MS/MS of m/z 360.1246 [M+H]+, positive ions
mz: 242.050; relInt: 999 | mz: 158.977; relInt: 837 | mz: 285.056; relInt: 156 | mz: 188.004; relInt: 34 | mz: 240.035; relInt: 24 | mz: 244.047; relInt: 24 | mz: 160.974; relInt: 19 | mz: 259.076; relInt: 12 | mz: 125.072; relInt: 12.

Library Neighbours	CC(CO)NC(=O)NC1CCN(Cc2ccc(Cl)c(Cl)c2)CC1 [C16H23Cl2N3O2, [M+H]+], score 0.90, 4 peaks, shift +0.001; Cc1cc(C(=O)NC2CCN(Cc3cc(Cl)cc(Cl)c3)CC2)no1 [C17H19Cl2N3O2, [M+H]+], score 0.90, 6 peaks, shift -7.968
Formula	C16H23Cl2N3O2
Smiles	CC(CO)NC(=O)NC1CCN(Cc2cc(Cl)cc(Cl)c2)CC1
Instrument	Bruker timsTOF Pro 2
Collision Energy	40 eV
Ccs	185.6
